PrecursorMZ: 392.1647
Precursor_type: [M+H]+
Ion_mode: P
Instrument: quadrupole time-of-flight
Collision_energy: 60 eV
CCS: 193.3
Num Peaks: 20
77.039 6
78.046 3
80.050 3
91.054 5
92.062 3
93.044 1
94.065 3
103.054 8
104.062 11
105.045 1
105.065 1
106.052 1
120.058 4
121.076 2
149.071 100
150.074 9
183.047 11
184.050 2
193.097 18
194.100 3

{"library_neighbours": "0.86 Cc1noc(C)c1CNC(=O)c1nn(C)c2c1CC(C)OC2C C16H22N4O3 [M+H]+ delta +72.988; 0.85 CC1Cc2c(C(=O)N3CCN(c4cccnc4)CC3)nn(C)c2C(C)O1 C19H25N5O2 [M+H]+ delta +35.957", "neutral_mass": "391.1566", "formula": "C19H25N3O4S", "fragments": "193.097 C10H13N2O2+; 183.047 C9H11O2S+; 149.071 C8H9N2O+", "groups": "amide, sulfone, benzene ring, pyrazole", "smiles": "Cc1ccc(CNC(=O)c2nn(C)c3c2CC(C)OC3C)cc1S(C)(=O)=O"}
